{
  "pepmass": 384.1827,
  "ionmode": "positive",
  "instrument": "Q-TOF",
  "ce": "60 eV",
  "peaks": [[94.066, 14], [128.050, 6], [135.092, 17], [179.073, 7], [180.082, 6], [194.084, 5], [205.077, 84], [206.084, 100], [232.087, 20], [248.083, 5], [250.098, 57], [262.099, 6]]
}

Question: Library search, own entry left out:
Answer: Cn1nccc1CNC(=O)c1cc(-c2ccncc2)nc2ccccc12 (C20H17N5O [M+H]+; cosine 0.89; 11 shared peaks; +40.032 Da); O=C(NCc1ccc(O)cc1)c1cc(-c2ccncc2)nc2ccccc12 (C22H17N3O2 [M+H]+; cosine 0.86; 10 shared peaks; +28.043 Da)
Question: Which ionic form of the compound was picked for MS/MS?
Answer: [M+H]+
Question: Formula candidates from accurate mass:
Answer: C17H26ClF4N3 (+0.7 ppm), C13H27F5N3O2P (-1.8 ppm), C23H21N5O (+2.1 ppm), C18H21F4N5 (+5.5 ppm), C19H27ClFN3O2 (-5.6 ppm); 65 CHNOPSFCl formulas within 10 ppm
Question: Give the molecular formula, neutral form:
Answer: C23H21N5O
Question: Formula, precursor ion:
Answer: C23H22N5O+
Question: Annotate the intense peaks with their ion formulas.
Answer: 250.098 C15H12N3O+, 206.084 C14H10N2+, 205.077 C14H9N2+
Question: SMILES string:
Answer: Cn1nc(C2CC2)cc1CNC(=O)c1cc(-c2ccncc2)nc2ccccc12
